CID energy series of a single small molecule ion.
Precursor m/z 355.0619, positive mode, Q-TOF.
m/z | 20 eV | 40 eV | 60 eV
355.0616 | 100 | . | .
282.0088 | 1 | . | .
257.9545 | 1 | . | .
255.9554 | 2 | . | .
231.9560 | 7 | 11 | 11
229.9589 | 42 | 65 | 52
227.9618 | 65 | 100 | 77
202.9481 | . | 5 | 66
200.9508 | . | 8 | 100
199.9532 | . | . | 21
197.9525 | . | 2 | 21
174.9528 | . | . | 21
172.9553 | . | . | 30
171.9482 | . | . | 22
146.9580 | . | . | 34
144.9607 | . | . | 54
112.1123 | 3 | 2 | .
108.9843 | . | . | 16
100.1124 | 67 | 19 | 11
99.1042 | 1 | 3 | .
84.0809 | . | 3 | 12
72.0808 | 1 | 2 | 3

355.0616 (C16H17Cl2N2O3+) is most intense at low collision energy but is overtaken by 200.9508 (C8H3Cl2O2+) at high collision energy.
- Adduct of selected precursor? [M+H]+
- Best-fit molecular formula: C16H16Cl2N2O3
- Structure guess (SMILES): C(C)N(CC(=C)C)C(=O)CN1C(=O)c2cc(Cl)c(Cl)cc2C1=O
